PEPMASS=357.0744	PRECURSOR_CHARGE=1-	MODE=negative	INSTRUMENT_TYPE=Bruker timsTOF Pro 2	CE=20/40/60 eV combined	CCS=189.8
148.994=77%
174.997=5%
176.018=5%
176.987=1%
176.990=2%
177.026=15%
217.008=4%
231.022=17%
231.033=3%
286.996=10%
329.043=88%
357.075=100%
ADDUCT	[M-H]-
NEUTRAL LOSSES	C2H4 (ethylene) to 329.043
FORMULA	C18H18N2O2S2
SMILES	C=CCN(Cc1cccs1)C(=O)c1ccc2c(c1)NC(=O)CCS2
NAME	4-oxo-N-(prop-2-en-1-yl)-N-[(thiophen-2-yl)methyl]-2,3,4,5-tetrahydro-1,5-benzothiazepine-7-carboxamide
